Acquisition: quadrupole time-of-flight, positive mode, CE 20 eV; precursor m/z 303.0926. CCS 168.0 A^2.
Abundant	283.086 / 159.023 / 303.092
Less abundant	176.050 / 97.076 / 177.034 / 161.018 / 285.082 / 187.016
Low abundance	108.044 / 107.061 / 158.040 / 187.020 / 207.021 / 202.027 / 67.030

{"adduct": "[M+H]+", "formula": "C11H15FN4O3S", "smiles": "O=S(=O)(Nc1cc(C(C)(C)F)on1)c1cnn(C)c1C", "name": "N-[5-(2-fluoropropan-2-yl)-1,2-oxazol-3-yl]-1,5-dimethyl-1H-pyrazole-4-sulfonamide"}
